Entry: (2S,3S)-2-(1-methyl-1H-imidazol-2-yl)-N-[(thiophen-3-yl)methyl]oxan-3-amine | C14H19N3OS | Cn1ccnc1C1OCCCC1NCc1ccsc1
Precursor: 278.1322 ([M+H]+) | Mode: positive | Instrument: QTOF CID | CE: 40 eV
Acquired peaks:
strong (>30%): 97.011 [C5H5S+]
medium (5-30%): 95.061 [C5H7N2+] 96.069 [C5H8N2+] 137.071 [C7H9N2O+] 165.103 [C9H13N2O+] 191.064
weak (<5%): 109.077 [C6H9N2+] 123.056 [C6H7N2O+] 135.092 [C8H11N2+] 136.092 137.108 [C8H13N2+] 167.119 [C9H15N2O+]
CCS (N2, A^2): 160.1
